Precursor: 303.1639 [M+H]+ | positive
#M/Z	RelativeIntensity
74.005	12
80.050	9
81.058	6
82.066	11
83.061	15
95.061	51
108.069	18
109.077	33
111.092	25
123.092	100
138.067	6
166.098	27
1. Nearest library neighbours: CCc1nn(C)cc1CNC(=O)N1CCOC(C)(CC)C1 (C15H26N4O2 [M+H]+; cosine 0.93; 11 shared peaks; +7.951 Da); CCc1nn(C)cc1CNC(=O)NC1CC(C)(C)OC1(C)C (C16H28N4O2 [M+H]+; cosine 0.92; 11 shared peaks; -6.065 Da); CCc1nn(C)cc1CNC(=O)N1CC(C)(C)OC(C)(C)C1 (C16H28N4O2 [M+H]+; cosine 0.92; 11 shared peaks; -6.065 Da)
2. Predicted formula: C13H20F2N4O2
3. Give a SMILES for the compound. CCc1nn(C)cc1CNC(=O)N1CCOC(C(F)F)C1
4. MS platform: Bruker timsTOF Pro 2
5. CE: 60 eV
